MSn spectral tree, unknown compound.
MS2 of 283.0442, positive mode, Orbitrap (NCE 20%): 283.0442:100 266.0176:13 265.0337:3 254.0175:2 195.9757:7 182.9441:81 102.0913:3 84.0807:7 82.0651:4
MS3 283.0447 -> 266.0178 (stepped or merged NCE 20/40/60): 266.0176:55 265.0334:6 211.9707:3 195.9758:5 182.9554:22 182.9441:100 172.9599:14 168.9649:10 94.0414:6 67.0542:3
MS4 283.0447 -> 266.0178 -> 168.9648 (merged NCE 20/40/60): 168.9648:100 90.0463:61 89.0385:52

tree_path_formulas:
C12H16BrN2O+ -(H3N)-> C12H13BrNO+
ADDUCT: [M+H]+
FORMULA: C12H15BrN2O
SMILES: NCC1CCN(C(=O)c2ccc(Br)cc2)C1
